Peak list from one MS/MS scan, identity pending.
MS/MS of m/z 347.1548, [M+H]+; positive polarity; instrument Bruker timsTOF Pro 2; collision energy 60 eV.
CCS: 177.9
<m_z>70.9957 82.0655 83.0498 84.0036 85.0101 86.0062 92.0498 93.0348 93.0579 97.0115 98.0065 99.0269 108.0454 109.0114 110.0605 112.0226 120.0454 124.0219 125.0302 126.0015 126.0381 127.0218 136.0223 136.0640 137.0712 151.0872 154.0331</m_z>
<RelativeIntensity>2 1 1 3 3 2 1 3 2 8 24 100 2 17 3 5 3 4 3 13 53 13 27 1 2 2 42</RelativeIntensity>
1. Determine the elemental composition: C17H22N4O2S
2. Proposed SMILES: COc1ccc(N2CCN(C(=O)c3scnc3C(C)C)CC2)nc1
